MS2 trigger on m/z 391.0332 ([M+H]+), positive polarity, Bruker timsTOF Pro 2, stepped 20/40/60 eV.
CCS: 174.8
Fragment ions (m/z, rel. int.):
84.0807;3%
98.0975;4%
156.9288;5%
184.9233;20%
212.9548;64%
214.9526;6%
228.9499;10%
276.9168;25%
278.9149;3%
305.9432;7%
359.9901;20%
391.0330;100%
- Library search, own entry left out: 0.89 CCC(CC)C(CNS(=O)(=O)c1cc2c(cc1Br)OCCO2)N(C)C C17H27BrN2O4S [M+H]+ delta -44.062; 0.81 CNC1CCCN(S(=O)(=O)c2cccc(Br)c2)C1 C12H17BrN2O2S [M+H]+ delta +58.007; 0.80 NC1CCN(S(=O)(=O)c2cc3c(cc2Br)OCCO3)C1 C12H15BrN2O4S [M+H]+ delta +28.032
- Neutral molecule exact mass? 390.0249
- State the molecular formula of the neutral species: C14H19BrN2O4S
- Compound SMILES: CNCC1CCCN1S(=O)(=O)c1cc2c(cc1Br)OCCO2
- Which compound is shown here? ({1-[(7-bromo-2,3-dihydro-1,4-benzodioxin-6-yl)sulfonyl]pyrrolidin-2-yl}methyl)(methyl)amine
